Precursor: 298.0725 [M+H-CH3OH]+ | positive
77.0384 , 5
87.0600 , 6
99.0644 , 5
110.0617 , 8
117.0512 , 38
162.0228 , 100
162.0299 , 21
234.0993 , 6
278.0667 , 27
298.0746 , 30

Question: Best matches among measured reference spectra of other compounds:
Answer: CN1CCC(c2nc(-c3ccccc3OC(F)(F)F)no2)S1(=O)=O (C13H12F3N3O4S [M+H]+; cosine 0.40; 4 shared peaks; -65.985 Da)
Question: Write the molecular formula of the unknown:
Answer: C12H18F3NO4S
Question: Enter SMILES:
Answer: COC(=O)C1(CS(=O)(=O)NCC2CC(C(F)(F)F)C2)CC1
Question: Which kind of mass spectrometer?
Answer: Bruker timsTOF Pro 2
Question: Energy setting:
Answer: 20 eV
Question: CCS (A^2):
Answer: 156.1
